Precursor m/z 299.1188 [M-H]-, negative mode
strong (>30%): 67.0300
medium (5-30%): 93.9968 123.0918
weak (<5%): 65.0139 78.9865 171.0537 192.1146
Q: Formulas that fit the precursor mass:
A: C12H20N4O3S (+1.5 ppm), C9H24N4O3S2 (-9.7 ppm), C10H19F3N4OS (+9.7 ppm); 37 CHNOPSFCl formulas within 10 ppm
Q: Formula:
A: C12H20N4O3S
Q: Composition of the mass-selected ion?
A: C12H19N4O3S-
Q: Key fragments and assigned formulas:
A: 192.1146 C10H14N3O-, 123.0918 C7H11N2-, 93.9968 CH4NO2S-, 78.9865 CH3O2S-, 67.0300 C3H3N2-
Q: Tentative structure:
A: CS(=O)(=O)NCCC(=O)N1CCCC(n2cccn2)C1
Q: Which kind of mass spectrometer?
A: Bruker timsTOF Pro 2
Q: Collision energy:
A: 40 eV
Q: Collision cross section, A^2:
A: 176.4
